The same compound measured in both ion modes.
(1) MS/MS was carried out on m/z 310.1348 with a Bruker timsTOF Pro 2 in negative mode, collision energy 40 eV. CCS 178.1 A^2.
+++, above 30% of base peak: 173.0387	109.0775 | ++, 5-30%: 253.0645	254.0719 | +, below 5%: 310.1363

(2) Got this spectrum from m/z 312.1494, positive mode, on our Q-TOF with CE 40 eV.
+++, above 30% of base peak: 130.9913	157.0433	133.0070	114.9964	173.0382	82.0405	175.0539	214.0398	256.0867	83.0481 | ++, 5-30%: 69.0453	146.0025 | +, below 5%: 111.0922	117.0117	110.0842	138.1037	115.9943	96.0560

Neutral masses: 311.1421 from 310.1348 as [M-H]-; 311.1421 from 312.1494 as [M+H]+.
Formula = C13H21N5O2S
Fragments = from the [M+H]+ precursor, 173.0382 C6H9N2O2S+; 157.0433 C6H9N2OS+; 133.0070 C3H5N2O2S+; 130.9913 C3H3N2O2S+; 114.9964 C3H3N2OS+
Smiles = CC(C)n1cc(S(=O)(=O)Nc2cnn(C(C)(C)C)c2)cn1
